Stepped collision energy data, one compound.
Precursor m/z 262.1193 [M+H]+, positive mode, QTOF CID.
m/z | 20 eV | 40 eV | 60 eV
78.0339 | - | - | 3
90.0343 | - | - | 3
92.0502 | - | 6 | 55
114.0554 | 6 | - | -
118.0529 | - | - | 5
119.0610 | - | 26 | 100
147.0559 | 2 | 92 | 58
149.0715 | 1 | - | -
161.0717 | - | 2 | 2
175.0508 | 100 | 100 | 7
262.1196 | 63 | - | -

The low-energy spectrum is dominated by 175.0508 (C9H7N2O2+), the high-energy spectrum by 119.0610 (C7H7N2+).
Q: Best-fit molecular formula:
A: C13H15N3O3
Q: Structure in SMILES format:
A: COC1CN(C(=O)c2ccc3c(c2)[nH]c(=O)n3C)C1
